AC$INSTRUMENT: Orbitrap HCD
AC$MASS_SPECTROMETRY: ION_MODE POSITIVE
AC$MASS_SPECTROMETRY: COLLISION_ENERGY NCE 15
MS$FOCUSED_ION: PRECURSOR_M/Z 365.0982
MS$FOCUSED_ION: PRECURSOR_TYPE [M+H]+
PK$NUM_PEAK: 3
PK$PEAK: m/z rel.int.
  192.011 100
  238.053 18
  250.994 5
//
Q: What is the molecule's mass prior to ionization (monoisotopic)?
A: 364.0915
Q: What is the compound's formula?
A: C17H20N2O3S2
Q: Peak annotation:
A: 250.994 C10H7N2O2S2+, 238.053 C11H12NO3S+, 192.011 C9H6NO2S+
Q: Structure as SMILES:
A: CCOC(=O)c1c(-c2ccco2)csc1NC(=S)NC1CCCC1
